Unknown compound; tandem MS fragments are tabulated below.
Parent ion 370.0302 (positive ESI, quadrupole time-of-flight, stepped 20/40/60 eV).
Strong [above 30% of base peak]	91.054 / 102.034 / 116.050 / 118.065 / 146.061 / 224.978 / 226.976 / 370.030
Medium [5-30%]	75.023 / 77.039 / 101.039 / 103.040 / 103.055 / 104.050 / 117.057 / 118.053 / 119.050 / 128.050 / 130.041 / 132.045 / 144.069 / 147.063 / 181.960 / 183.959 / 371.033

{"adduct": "[M+H]+", "formula": "C16H12BrN5O", "smiles": "N#Cc1cccc(OCCn2nnc(-c3ccc(Br)cc3)n2)c1", "name": "3-{2-[5-(4-bromophenyl)-2H-1,2,3,4-tetrazol-2-yl]ethoxy}benzonitrile"}
